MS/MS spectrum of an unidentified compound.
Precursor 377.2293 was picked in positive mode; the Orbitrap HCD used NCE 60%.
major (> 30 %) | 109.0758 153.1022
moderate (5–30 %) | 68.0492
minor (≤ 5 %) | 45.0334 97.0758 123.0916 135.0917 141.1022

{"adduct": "[M+H]+", "formula": "C18H28N6O3", "smiles": "Cc1nn(CCO)c(C)c1CNC1CCN(c2cc(=O)n(C)c(=O)n2C)C1"}
